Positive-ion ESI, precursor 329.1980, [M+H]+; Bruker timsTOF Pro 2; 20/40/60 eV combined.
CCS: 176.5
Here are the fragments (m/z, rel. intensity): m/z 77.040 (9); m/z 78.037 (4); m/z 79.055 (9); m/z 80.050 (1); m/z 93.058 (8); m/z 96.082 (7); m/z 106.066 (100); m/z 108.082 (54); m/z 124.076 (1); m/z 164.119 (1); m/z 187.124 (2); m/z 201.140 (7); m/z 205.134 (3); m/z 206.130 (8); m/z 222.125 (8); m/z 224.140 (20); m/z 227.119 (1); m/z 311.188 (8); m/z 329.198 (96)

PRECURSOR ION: C18H25N4O2+
NEUTRAL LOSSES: H2O (water) to 311.188
FORMULA: C18H24N4O2
SMILES: c1(CN2CCCC(O)(Cc3nc(C4CC4)no3)C2)cccnc1C
